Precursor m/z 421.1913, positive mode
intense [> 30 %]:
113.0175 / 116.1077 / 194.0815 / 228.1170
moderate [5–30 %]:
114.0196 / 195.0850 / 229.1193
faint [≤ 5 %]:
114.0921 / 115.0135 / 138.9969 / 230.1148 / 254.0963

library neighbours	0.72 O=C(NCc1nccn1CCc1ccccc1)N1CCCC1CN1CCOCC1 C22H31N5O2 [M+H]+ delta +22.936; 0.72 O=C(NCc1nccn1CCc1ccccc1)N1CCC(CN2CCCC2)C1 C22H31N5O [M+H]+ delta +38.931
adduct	[M+H]+
neutral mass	420.1831
candidate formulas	C20H28N4O4S (+2.1 ppm), C17H34F2O5S2 (+5.8 ppm), C16H30ClN6O3P (+8.3 ppm); 145 CHNOPSFCl formulas within 10 ppm
formula	C20H28N4O4S
fragments	228.1170 C10H18N3OS+, 194.0815 C10H12NO3+, 138.9969 C5H3N2OS+, 116.1077 C6H14NO+, 113.0175 C4H5N2S+
smiles	CCc1[nH]c(C(=O)Nc2nc(CN3CC(C)OC(C)C3)cs2)c(C)c1C(=O)OC
instrument	Bruker timsTOF Pro 2
collision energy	40 eV
ccs	213.4
